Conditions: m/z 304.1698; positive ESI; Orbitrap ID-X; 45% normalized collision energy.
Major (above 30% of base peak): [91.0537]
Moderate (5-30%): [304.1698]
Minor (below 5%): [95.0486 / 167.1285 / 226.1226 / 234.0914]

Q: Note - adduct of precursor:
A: [M+H]+
Q: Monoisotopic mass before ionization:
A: 303.1623
Q: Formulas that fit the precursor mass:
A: C21H21NO (+0.7 ppm), C8H20F3N7O2 (-1.8 ppm), C13H25N3O3S (+2.8 ppm), C9H24F2N5O2P (-3.4 ppm); 10 CHNOPSFCl formulas within 5 ppm
Q: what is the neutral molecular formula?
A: C21H21NO
Q: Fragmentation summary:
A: 234.0914 C16H12NO+, 91.0537 C7H7+
Q: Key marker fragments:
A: 91.0537 = benzyl/tropylium
Q: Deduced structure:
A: CC1(C)CCC(=O)c2c1n(Cc1ccccc1)c1ccccc21
